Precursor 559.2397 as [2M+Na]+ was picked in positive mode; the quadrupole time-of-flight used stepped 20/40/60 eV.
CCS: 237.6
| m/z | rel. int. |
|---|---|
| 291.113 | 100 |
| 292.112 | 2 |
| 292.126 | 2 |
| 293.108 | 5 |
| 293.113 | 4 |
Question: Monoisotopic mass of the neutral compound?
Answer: 268.1245
Question: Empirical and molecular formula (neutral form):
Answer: C13H20N2O2S
